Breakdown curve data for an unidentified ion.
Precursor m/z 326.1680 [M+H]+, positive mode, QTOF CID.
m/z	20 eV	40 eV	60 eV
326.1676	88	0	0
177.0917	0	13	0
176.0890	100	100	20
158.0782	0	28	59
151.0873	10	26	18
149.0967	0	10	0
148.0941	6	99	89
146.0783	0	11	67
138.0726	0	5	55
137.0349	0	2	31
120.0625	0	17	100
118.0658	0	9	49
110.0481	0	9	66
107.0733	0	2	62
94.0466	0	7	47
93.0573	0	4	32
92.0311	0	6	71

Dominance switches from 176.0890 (C8H12F2NO+) to 120.0625 (C5H8F2N+) across the collision energy range.
Question: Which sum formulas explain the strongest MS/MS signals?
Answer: 176.0890 C8H12F2NO+, 158.0782 C8H10F2N+, 148.0941 C7H12F2N+, 146.0783 C7H10F2N+, 137.0349 C6H5N2O2+, 120.0625 C5H8F2N+, 107.0733 C7H9N+, 94.0466 C3H6F2N+
Question: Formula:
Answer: C16H21F2N3O2
Question: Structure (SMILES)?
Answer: CC1CN(C(=O)C2CCN(CC(F)F)CC2)c2cccnc2O1
